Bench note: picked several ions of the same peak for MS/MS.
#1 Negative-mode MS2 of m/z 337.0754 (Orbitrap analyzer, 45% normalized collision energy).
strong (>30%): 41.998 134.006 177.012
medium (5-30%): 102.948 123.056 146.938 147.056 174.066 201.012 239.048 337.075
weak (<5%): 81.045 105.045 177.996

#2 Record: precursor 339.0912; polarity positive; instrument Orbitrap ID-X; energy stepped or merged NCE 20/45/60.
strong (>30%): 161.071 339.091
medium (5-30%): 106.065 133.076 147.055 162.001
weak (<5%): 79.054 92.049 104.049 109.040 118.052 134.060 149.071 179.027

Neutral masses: 338.0827 from 337.0754 as [M-H]-; 338.0839 from 339.0912 as [M+H]+.
formula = C17H14N4O2S
fragments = from the [M+H]+ precursor, 162.001 C8H4NOS+, 161.071 C9H9N2O+, 149.071 C8H9N2O+, 147.055 C8H7N2O+, 133.076 C8H9N2+
smiles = c1(C(=O)NCc2ccc(-c3ccnn3C)o2)ccc2ncsc2c1
